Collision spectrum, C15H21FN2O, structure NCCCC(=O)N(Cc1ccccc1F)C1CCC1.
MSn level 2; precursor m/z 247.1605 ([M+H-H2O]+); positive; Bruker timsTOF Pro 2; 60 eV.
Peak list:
109.0457   100, 83.0304   68, 101.0368   5, 110.0544   4
